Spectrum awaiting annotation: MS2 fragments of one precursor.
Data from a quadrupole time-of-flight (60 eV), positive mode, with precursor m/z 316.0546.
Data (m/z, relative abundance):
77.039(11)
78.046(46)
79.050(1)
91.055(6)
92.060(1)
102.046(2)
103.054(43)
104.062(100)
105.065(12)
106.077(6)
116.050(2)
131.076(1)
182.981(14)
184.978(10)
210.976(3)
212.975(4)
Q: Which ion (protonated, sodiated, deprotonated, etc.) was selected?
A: [M+H]+
Q: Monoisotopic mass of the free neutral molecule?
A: 315.0470
Q: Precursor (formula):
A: C13H19BrNO3+
Q: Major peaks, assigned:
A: 182.981 C8H8Br+, 106.077 C8H10+, 104.062 C8H8+, 103.054 C8H7+, 77.039 C6H5+
Q: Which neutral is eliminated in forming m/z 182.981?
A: C5H11NO3
Q: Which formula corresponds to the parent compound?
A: C13H18BrNO3
Q: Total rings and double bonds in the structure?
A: 5
Q: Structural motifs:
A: amide, alcohol, benzene ring, aryl bromide
Q: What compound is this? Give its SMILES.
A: c1(C)cc(C)cc(C(=O)NC(C)(CO)CO)c1Br
